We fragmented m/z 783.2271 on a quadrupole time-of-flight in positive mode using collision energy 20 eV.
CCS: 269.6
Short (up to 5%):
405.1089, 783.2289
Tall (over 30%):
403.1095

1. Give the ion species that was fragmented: [2M+Na]+
2. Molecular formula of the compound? C21H20N2O3S
3. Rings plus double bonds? 13
